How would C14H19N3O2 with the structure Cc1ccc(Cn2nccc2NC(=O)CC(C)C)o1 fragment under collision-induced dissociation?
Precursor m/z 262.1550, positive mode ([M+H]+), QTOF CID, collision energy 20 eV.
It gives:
big peaks (over 30%): 95.050 [C6H7O+] 124.051 [C5H6N3O+] 178.098 [C9H12N3O+] 180.114 [C9H14N3O+]
mid-size peaks (5 to 30%): 98.072 [C4H8N3+] 162.103 [C9H12N3+] 168.113 [C8H14N3O+] 262.154 [C14H20N3O2+]
small peaks (up to 5%): 83.050 [C5H7O+] 138.105 159.079 179.095
